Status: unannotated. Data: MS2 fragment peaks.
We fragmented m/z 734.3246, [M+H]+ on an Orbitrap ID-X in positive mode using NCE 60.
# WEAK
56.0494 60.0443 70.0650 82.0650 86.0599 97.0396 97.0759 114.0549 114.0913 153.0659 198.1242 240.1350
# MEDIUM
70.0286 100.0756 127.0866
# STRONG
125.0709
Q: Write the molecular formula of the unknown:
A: C40H49Cl2N5O4
Q: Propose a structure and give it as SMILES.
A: CCOc1cc(C(C)(C)C)ccc1C1=NC(C)(c2ccc(Cl)cc2)C(C)(c2ccc(Cl)cc2)N1C(=O)N1CCN(CC(=O)N2CCOCC2)CC1
